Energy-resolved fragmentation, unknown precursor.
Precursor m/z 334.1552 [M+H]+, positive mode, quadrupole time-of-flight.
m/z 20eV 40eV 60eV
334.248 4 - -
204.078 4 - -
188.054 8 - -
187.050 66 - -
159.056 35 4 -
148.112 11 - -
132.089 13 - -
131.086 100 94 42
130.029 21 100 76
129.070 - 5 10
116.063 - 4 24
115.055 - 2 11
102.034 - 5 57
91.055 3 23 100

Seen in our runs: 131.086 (C10H11+) tops the low-energy scan, 91.055 (C7H7+) tops the high-energy scan.
Neutral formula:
C20H19N3O2
Resolved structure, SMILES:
CC1(NC(=O)CNC(=O)c2ccc(C#N)cc2)Cc2ccccc2C1
Chemical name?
2-[(4-cyanophenyl)formamido]-N-(2-methyl-2,3-dihydro-1H-inden-2-yl)acetamide
